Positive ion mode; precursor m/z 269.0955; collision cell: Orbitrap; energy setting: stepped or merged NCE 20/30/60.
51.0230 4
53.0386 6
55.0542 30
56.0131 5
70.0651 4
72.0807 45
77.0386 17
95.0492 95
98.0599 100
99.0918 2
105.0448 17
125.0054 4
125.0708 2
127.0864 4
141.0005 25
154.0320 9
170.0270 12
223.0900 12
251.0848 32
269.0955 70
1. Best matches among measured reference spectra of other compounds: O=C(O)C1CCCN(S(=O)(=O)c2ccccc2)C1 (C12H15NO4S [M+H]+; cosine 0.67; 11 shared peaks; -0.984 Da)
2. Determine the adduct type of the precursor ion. [M+H]+
3. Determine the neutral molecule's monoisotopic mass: 268.0882
4. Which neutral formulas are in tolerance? C12H16N2O3S (+0.2 ppm), C11H18ClFO4 (+1.7 ppm), C9H17FN2O4S (-4.0 ppm), C7H11F3N6O2 (-5.0 ppm); 14 CHNOPSFCl formulas within 5 ppm
5. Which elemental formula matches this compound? C12H16N2O3S
6. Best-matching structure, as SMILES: O=C(CNS(=O)(=O)c1ccccc1)N1CCCC1
